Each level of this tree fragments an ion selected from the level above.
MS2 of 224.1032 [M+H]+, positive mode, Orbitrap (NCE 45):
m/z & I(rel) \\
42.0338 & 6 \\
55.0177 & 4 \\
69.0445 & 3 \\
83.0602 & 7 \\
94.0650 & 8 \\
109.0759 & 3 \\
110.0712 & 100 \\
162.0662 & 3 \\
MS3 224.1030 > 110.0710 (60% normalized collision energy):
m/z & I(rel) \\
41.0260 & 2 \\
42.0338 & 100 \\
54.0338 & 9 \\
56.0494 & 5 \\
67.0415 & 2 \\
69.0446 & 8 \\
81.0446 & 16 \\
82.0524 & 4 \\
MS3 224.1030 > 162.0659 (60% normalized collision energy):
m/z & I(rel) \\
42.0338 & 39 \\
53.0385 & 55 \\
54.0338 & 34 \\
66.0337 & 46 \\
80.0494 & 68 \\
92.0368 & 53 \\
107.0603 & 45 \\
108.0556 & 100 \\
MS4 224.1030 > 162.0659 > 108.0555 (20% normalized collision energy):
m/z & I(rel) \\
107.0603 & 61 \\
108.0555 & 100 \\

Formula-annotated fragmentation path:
C10H14N3O3+ -(C5H6O3)-> C5H8N3+
C10H14N3O3+ -(C2H6O2)-> C8H8N3O+ -(C3H2O)-> C5H6N3+
Chemical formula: C10H13N3O3. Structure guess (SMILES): n1(C)cc(N2CC(C(=O)O)CCC2=O)cn1.
